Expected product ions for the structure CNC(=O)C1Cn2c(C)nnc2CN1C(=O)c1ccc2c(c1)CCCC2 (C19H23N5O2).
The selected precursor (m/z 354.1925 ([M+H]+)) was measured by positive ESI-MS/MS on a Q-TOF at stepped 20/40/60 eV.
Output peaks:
| m/z | rel. int. | ion |
|---|---|---|
| 91.055 | 30 | C7H7+ |
| 96.056 | 5 | C4H6N3+ |
| 115.055 | 4 | C9H7+ |
| 116.062 | 10 | C9H8+ |
| 129.070 | 8 | C10H9+ |
| 131.086 | 23 | C10H11+ |
| 159.081 | 100 | C11H11O+ |
| 172.112 | 3 | C12H14N+ |
| 200.107 | 2 | C13H14NO+ |
| 259.144 | 4 | C15H19N2O2+ |
| 323.150 | 13 | C18H19N4O2+ |
| 354.193 | 92 | C19H24N5O2+ |
CCS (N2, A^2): 191.8
